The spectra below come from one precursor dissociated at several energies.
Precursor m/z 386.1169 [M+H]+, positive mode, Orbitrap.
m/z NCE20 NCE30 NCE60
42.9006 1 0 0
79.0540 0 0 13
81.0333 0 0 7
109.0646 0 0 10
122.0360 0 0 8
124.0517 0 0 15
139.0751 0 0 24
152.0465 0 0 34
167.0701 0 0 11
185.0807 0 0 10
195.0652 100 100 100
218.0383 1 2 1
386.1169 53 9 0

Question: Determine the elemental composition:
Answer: C19H19N3O4S
Question: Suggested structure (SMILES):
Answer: COc1cc(C(=O)Nc2nnc(Cc3ccccc3)s2)cc(OC)c1OC
